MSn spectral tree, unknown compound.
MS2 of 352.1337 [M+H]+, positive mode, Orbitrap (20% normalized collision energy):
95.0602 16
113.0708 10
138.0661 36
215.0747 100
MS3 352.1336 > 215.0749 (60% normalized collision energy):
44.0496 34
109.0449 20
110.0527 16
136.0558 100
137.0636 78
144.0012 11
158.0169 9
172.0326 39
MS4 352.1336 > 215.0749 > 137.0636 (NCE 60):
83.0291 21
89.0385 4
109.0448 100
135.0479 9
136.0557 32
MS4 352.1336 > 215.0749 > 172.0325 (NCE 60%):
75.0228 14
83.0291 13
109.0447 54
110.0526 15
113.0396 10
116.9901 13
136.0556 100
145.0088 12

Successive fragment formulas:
C16H20ClFN5O+ -(C6H7N3O)-> C10H13ClFN2+ -(C2H5ClN)-> C8H8FN+
C16H20ClFN5O+ -(C6H7N3O)-> C10H13ClFN2+ -(C2H5N)-> C8H8ClFN+
Elemental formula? C16H19ClFN5O. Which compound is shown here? 4-(2-chloro-4-fluorophenyl)-N-[(3-methyl-1H-pyrazol-5-yl)methyl]piperazine-1-carboxamide. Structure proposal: Cc1cc(CNC(=O)N2CCN(c3ccc(F)cc3Cl)CC2)n[nH]1.
